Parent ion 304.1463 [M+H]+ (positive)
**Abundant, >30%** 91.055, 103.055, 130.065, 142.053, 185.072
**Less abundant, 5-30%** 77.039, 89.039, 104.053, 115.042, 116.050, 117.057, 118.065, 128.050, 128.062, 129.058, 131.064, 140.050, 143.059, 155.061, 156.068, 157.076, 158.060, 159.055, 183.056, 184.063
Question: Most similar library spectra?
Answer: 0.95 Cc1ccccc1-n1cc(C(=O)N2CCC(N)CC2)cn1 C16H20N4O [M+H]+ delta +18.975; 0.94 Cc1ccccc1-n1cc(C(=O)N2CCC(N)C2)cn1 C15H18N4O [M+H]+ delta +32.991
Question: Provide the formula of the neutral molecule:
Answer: C16H18FN3O2
Question: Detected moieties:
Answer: amide; benzene ring; morpholine; pyrazole
Question: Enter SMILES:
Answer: Cc1ccccc1-n1cc(C(=O)N2CCOC(CF)C2)cn1
Question: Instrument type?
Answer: Bruker timsTOF Pro 2
Question: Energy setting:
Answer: 60 eV
Question: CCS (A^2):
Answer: 172.6
